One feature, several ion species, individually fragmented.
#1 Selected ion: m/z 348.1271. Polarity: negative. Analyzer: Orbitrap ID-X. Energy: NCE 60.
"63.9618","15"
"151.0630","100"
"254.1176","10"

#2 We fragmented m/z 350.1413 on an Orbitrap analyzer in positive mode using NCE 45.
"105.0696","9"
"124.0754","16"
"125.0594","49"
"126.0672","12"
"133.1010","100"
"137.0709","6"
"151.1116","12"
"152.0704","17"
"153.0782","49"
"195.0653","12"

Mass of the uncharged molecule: 349.1344 from 348.1271 as [M-H]-; 349.1340 from 350.1413 as [M+H]+.
1. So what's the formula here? C18H23NO4S
2. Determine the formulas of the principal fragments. from the [M-H]- precursor, 63.9618 O2S-
3. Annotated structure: COc1cc(NS(=O)(=O)c2c(C)c(C)cc(C)c2C)cc(OC)c1
